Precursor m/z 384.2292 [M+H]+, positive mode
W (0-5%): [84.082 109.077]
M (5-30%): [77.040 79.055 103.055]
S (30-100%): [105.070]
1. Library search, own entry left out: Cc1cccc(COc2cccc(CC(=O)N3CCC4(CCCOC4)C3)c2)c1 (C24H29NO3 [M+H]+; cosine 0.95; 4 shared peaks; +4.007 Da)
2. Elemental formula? C22H29N3O3
3. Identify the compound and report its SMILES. C(CC(=O)N1CCC(C)(C(=O)O)C1)c1c(C)nn(Cc2ccc(C)cc2)c1C
4. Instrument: Bruker timsTOF Pro 2
5. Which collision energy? 60 eV
6. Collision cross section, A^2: 193.5
